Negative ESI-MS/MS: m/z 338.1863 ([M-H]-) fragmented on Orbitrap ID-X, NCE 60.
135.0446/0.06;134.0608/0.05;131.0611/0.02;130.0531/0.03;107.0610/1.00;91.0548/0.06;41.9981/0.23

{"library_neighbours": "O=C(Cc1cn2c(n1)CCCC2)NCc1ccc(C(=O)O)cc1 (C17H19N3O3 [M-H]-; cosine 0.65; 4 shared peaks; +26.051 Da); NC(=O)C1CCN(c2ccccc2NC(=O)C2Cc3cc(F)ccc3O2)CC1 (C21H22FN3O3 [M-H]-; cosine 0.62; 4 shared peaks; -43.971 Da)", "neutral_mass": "339.1947", "formula": "C20H25N3O2", "fragments": "107.0610 C6H7N2-; 91.0548 C7H7-; 41.9981 CNO-", "smiles": "Cc1ccc(C(=O)NCCCCCC(=O)Nc2ccccc2N)cc1"}
